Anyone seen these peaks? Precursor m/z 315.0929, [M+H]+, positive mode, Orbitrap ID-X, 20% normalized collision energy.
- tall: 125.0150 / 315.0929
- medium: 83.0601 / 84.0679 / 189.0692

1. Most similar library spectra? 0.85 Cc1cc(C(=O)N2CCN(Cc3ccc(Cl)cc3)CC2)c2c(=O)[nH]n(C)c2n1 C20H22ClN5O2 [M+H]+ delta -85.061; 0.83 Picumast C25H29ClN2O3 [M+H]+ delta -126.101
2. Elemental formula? C14H19ClN2O2S
3. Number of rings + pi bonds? 6
4. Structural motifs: tertiary amine, sulfonamide, benzene ring, piperazine, aryl chloride
5. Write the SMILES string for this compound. O=S(=O)(C1CC1)N1CCN(Cc2ccc(Cl)cc2)CC1
